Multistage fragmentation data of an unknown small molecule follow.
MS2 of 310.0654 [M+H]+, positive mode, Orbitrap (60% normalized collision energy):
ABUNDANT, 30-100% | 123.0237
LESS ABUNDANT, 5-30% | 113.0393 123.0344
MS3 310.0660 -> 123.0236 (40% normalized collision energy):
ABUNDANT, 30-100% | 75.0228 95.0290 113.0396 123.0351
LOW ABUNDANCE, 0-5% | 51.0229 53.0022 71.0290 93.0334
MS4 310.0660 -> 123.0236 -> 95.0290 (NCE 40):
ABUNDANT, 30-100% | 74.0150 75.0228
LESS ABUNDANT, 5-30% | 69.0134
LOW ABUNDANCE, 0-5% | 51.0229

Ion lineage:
C13H13FN3O3S+ -(C6H9N3O2S)-> C7H4FO+ -(CO)-> C6H4F+
Formula	C13H12FN3O3S
Smiles	CSc1nnc(C)c(=O)n1COC(=O)c1cccc(F)c1
